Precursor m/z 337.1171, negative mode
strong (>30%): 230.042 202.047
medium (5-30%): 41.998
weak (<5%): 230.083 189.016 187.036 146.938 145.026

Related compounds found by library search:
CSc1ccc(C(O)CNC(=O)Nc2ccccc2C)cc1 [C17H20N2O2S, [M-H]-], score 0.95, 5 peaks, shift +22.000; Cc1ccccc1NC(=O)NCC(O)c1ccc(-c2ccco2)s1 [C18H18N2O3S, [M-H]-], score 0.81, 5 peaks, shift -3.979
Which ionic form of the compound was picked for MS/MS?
[M-H]-
Determine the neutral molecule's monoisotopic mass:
338.1242
Formula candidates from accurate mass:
C9H19ClF4N6O (-0.4 ppm), C17H17F3N2O2 (+0.5 ppm), C22H20ClF (+1.8 ppm), C15H28ClO2PS (+2.3 ppm), C13H19N6O3P (-3.7 ppm); 36 CHNOPSFCl formulas within 5 ppm
Which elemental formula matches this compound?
C17H17F3N2O2
Molecular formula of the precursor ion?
C17H16F3N2O2-
Identify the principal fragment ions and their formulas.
41.998 CNO-
Motif-indicating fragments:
41.998 = cyanate
Proposed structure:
Cc1ccc(NC(=O)NCC(O)c2ccc(C(F)(F)F)cc2)cc1
Which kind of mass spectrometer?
Orbitrap ID-X
Collision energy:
NCE 20%
